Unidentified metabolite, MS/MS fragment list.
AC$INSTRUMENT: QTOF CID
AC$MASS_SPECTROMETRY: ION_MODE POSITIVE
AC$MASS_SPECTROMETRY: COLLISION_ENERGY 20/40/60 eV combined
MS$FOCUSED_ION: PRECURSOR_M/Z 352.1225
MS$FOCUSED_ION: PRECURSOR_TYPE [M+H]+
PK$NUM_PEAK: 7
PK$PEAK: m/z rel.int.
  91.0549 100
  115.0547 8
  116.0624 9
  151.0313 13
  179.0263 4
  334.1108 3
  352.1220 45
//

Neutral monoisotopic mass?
351.1138
Precursor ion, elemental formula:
C20H19ClN3O+
Determine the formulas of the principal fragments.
179.0263 C10H8ClO+, 151.0313 C9H8Cl+, 116.0624 C9H8+, 115.0547 C9H7+, 91.0549 C7H7+
Note: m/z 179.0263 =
C10H8ClO+
Lost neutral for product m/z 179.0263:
C10H11N3
What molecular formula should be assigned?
C20H18ClN3O
What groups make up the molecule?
amide; benzene ring; pyrazole; aryl chloride
SMILES:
O=C(Nc1ccnn1Cc1ccccc1)C1(c2cccc(Cl)c2)CC1
